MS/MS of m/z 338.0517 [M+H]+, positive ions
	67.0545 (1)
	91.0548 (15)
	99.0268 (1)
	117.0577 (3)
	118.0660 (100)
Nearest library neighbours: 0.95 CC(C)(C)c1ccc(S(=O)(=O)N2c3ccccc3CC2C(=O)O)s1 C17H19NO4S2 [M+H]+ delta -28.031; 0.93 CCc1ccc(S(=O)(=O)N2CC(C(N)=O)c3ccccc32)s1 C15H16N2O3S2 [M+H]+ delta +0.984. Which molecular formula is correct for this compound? C15H15NO4S2. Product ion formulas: 118.0660 C8H8N+, 91.0548 C7H7+. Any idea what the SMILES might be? Cc1cc(S(=O)(=O)N2c3ccccc3CC2C(=O)O)sc1C. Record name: 1-[(4,5-dimethylthiophen-2-yl)sulfonyl]-2,3-dihydro-1H-indole-2-carboxylic acid. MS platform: Bruker timsTOF Pro 2. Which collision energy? 60 eV. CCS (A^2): 168.0.
